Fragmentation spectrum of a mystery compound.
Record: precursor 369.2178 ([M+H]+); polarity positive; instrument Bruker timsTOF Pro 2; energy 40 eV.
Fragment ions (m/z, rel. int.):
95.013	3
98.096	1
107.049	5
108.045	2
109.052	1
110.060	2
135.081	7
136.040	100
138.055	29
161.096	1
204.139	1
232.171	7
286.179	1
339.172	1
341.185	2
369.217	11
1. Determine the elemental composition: C22H28N2O3
2. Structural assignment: CCOc1ccc(CCC2CCN(C(=O)c3ccc(=O)n(C)c3)CC2)cc1
